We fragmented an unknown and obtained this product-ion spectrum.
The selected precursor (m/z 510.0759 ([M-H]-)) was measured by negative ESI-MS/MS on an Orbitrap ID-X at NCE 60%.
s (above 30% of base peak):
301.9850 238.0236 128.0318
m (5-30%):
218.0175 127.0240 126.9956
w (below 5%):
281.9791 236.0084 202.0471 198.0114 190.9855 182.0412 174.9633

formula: C24H21ClF3NO4S
smiles: C(=O)(O)CCCc1cc(F)ccc1C(C)N(c1cc(F)ccc1F)S(=O)(=O)c1ccc(Cl)cc1
